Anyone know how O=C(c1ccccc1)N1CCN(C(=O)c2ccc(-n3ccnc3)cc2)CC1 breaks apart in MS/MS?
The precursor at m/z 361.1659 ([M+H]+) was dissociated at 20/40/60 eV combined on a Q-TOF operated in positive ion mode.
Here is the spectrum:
Minor: 116.050,158.084,200.082,214.098. Intermediate: 77.039,105.034,143.061,144.069,171.056. Dominant: 361.166.
